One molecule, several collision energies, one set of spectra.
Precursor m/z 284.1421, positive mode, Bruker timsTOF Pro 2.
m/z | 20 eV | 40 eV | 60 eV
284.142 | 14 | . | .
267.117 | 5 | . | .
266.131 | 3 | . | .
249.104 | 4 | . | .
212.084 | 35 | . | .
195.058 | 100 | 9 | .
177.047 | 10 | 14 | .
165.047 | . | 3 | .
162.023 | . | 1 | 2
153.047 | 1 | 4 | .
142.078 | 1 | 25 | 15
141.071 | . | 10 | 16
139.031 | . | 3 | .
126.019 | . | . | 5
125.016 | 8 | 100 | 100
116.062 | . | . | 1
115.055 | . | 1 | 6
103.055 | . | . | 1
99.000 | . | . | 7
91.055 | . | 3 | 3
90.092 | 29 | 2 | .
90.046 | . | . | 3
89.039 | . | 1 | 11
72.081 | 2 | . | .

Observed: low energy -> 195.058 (C11H12ClO+) base peak; high energy -> 125.016 (C7H6Cl+) base peak.
1. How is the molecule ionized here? [M+H]+
2. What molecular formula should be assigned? C15H22ClNO2
3. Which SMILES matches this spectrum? CC(CC(=O)NC(C)(C)CO)Cc1ccc(Cl)cc1
4. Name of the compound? 4-(4-chlorophenyl)-N-(1-hydroxy-2-methylpropan-2-yl)-3-methylbutanamide
